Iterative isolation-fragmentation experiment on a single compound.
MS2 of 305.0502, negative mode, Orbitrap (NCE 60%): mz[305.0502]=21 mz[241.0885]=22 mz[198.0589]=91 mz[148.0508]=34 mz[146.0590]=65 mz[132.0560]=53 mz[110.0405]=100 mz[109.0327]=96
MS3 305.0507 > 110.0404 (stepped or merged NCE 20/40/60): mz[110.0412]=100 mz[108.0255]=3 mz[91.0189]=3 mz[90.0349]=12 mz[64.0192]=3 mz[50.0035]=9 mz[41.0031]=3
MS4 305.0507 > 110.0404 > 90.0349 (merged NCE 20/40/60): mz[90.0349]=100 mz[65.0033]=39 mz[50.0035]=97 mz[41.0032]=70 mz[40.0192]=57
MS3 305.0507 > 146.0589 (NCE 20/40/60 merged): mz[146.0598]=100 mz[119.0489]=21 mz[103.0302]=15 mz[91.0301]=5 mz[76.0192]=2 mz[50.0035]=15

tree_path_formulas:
C13H10FN4O2S- -(C7H5N3O2S)-> C6H5FN- -(FH)-> C6H4N-
- The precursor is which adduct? [M-H]-
- Molecular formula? C13H11FN4O2S
- Give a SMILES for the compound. c1cc(F)ccc1NS(=O)(=O)c1ccc2nnc(C)n2c1
